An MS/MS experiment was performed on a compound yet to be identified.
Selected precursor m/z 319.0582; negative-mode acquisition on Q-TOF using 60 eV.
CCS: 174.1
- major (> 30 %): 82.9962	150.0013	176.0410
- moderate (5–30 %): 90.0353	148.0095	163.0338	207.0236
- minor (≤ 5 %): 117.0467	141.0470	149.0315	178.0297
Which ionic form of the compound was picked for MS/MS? [M-H]-. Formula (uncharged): C15H16N2O2S2. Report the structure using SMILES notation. CNC(=O)c1c(NC(=O)c2cccs2)sc2c1CCCC2.
